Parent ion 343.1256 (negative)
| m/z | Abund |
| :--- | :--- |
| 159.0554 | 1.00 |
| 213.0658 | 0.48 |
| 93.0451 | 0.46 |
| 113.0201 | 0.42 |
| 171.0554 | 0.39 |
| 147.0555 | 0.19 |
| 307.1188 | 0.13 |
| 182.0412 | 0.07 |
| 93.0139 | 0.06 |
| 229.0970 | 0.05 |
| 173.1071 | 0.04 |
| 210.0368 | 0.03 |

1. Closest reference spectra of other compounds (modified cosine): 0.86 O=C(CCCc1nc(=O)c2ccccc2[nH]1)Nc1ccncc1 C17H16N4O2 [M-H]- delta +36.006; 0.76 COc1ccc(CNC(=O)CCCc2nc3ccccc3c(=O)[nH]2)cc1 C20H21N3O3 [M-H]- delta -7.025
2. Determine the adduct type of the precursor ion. [M-H]-
3. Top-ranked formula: C19H18F2N2O2
4. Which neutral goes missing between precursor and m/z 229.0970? C6H4F2
5. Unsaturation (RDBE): 11
6. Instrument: Orbitrap ID-X
7. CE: 45% (normalized)
